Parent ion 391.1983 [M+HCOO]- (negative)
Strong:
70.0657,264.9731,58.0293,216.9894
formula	C18H26N4O3
instrument	Orbitrap ID-X
collision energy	NCE 60%
